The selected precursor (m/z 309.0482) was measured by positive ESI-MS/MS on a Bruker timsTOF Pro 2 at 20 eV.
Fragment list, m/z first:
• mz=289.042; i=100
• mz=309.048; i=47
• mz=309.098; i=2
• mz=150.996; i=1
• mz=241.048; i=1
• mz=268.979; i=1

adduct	[M+Na]+
candidate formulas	C12H12F2N2O2S (+0.8 ppm), C17H15ClS (+2.4 ppm), C14H13ClF2O2 (+6.2 ppm); 45 CHNOPSFCl formulas within 10 ppm
formula	C12H12F2N2O2S
precursor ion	C12H12F2N2NaO2S+
fragments	289.042 C12H11FN2NaO2S+
smiles	Cc1nnc(CSCc2cccc(OC(F)F)c2)o1
name	2-[({[3-(difluoromethoxy)phenyl]methyl}sulfanyl)methyl]-5-methyl-1,3,4-oxadiazole
